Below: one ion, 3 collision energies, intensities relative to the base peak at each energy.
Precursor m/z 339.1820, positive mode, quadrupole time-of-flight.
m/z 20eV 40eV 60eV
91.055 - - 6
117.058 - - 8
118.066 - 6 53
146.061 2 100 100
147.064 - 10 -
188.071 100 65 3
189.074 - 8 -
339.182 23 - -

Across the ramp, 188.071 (C11H10NO2+) is the base peak at the low end and 146.061 (C9H8NO+) at the high end.
Adduct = [M+H]+
Formula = C19H22N4O2
Smiles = CC(=O)N1CCc2cc(C(=O)N3CCCC(n4cccn4)C3)ccc21
